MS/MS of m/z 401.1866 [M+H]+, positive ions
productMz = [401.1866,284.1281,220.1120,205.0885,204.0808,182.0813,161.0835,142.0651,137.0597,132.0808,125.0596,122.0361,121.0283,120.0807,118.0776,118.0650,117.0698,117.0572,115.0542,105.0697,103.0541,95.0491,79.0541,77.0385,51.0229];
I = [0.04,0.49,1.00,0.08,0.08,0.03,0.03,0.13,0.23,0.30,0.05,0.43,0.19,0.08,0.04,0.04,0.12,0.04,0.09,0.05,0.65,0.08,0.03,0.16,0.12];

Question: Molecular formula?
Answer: C25H24N2O3
Question: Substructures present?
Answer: amide; methoxy; benzene ring; indole
Question: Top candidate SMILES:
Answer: c1(OCC(=O)NCC(c2ccccc2)c2c[nH]c3ccccc23)ccccc1OC
Question: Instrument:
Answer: Orbitrap ID-X, MSn scans merged into one pseudo-MS2
Question: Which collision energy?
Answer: stepped or merged NCE 15/20/40/60
